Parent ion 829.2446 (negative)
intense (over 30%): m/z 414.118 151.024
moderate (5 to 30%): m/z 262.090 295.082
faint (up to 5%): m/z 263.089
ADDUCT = [2M-H]-
FORMULA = C20H16F3N5O2
SMILES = CC1=C(C(=O)Nc2ccccc2)C(c2cccc(O)c2)n2nc(C(F)(F)F)nc2N1
INSTRUMENT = Bruker timsTOF Pro 2
COLLISION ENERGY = 40 eV
CCS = 268.6
